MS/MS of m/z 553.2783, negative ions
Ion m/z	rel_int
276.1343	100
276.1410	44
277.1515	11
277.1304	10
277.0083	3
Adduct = [2M-H]-
Formula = C14H19N3O3
Fragments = 276.1343 C14H18N3O3-
Instrument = Bruker timsTOF Pro 2
Collision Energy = 20 eV
Ccs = 241.7
